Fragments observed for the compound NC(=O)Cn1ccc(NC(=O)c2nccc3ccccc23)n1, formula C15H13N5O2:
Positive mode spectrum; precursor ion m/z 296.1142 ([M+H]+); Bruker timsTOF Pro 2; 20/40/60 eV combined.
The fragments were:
296.115 [19] [C15H14N5O2+] | 278.104 [12] [C15H12N5O+] | 174.055 [6] | 156.045 [10] [C10H6NO+] | 128.050 [100] [C9H6N+] | 101.039 [10] | 77.039 [3] [C6H5+]
Ion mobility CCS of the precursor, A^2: 169.8
